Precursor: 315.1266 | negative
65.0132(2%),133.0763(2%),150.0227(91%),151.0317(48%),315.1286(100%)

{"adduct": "[M-H]-", "formula": "C16H17FN4O2", "name": "5-fluoro-N-[(2S,3S)-2-(1-methyl-1H-imidazol-2-yl)oxan-3-yl]-1,3-benzoxazol-2-amine", "smiles": "O1CCCC(Nc2nc3cc(F)ccc3o2)C1c1nccn1C", "instrument": "Bruker timsTOF Pro 2", "collision_energy": "stepped 20/40/60 eV", "ccs": "174.2"}
